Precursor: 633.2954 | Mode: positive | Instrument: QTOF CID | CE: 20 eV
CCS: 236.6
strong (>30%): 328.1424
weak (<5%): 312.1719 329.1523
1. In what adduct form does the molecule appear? [2M+Na]+
2. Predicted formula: C16H20FN3O2
